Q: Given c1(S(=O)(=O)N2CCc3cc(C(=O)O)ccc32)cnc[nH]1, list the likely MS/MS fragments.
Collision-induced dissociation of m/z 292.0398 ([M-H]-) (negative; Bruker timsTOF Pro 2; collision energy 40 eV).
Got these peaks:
Ion m/z    rel. int.  assignment
================================
65.0149    5          C3HN2-
66.0227    16         C3H2N2-
82.0173    100
107.0512   2          C7H7O-
116.0508   4          C8H6N-
117.0579   4
129.9845   53         C3H2N2O2S-
133.0293   9          C8H5O2-
